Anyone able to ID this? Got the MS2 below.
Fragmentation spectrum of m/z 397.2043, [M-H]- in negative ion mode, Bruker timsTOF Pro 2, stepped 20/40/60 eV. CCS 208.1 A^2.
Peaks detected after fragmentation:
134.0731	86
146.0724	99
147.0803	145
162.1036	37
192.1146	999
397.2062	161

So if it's [M-H]-, the molecule itself is 397.2043 + 1.0073 = 398.2116 Da.
Formula: C22H27FN4O2, -0.6 ppm, RDBE 11 (one of 71 candidates at 10 ppm).
Assigned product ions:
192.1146 C10H14N3O-, loss of C12H12FNO
162.1036 C9H12N3-, loss of C13H14FNO2
146.0724 C8H8N3-, loss of C14H18FNO2
Portions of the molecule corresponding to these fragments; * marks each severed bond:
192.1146 *Nc1ccc(N2CCOCC2)nc1C
Best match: Cc1nc(N2CCOCC2)ccc1NC(=O)NC1(c2ccc(F)cc2)CCCC1 [C22H27FN4O2]
